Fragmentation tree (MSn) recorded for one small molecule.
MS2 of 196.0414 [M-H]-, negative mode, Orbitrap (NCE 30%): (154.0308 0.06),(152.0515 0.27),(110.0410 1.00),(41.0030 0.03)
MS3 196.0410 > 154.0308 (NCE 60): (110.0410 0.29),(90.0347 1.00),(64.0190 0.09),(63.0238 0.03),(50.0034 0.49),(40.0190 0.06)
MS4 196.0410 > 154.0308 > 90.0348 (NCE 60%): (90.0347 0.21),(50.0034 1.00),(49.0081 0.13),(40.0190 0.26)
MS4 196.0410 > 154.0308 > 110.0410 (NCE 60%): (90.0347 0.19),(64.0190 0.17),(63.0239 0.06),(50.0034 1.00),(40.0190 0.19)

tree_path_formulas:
C9H7FNO3- -(C2H2O)-> C7H5FNO2- -(CHFO2)-> C6H4N-
C9H7FNO3- -(C2H2O)-> C7H5FNO2- -(CO2)-> C6H5FN-
{"formula": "C9H8FNO3", "smiles": "CC(=O)Nc1cc(F)ccc1C(=O)O", "name": "2-Acetamido-4-fluorobenzoic acid"}
